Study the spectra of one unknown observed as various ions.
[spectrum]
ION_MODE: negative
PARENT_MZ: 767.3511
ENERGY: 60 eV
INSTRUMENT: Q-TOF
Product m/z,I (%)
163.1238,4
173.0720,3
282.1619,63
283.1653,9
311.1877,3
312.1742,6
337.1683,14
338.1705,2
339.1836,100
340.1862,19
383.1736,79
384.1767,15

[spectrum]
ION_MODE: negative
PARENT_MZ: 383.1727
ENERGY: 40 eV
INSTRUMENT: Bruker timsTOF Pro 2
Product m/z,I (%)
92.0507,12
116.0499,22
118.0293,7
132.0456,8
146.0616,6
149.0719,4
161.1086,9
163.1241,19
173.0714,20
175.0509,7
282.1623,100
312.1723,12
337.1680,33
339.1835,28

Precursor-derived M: 384.1792 from 767.3511 as [2M-H]-, 384.1800 from 383.1727 as [M-H]-.
{"formula": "C20H24N4O4", "fragments": "from the [2M-H]- precursor, 339.1836 C19H23N4O2-; 337.1683 C19H21N4O2-; 311.1877 C18H23N4O-; 282.1619 C17H20N3O-; 163.1238 C10H15N2-", "name": "2-{[4-(3-cyclohexyl-1-methyl-1H-pyrazole-4-amido)phenyl]formamido}acetic acid", "smiles": "Cn1cc(C(=O)Nc2ccc(C(=O)NCC(=O)O)cc2)c(C2CCCCC2)n1"}
